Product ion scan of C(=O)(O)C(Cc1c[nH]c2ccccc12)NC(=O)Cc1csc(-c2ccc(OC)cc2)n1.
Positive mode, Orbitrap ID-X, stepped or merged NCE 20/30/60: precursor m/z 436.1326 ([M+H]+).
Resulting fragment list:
70.9946 <40.7>
134.0596 <22.0>
159.0915 <20.7>
188.0706 <13.3>
204.0475 <100.0>
232.0426 <30.0>
250.0532 <28.4>
436.1336 <29.4>
